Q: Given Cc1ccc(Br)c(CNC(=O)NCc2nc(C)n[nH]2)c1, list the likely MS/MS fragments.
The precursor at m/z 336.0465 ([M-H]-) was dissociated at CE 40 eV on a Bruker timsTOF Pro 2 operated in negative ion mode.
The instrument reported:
S (> 30 %) at m/z 111.0676 [C4H7N4-].
M (5–30 %) at m/z 82.0419 [C3H4N3-]	95.0497.
CCS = 167.9
